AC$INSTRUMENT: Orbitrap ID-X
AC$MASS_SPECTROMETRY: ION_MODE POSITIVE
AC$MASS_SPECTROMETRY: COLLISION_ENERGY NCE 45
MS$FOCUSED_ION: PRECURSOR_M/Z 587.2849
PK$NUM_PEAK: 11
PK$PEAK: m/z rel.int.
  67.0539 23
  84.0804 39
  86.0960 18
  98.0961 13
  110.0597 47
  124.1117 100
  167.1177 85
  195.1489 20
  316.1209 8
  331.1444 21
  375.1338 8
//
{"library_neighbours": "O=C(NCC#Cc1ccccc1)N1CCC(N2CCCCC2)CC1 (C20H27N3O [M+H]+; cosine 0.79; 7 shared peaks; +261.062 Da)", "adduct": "[M+H]+", "formula": "C33H38N4O6", "fragments": "167.1177 C9H15N2O+, 124.1117 C8H14N+, 110.0597 C6H8NO+", "diagnostic_ions": "84.0804 = tetrahydropyridinium (piperidine type)", "np_class": "Alkaloids / Tryptophan alkaloids", "name": "irinotecan", "smiles": "CCc1c2c(nc3ccc(OC(=O)N4CCC(N5CCCCC5)CC4)cc13)-c1cc3c(c(=O)n1C2)COC(=O)C3(O)CC", "reported_from": "Taiwanofungus camphoratus, Glycyrrhiza glabra"}
